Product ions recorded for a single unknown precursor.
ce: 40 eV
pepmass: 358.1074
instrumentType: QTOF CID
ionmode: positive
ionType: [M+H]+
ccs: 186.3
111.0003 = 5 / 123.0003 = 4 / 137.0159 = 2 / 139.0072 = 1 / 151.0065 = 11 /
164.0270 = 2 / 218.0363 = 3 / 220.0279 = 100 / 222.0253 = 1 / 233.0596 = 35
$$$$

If [M+H]+ is correct, the neutral compound is 358.1074 - 1.0073 = 357.1001 Da.
Elemental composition C17H16ClN5O2 (+2.4 ppm, RDBE 12), picked from 99 formulas within 10 ppm.
Formulas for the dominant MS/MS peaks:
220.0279 C10H7ClN3O+, loss of C7H10N2O
111.0003 C6H4Cl+, loss of C11H13N5O2
Which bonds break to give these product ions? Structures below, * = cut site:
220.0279 *C(=O)c1nn(-c2cccc(Cl)c2)nc1C
111.0003 *c1cccc(Cl)c1
Spectrum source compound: COc1cccnc1N(C)C(=O)c1nn(-c2cccc(Cl)c2)nc1C, C17H16ClN5O2.
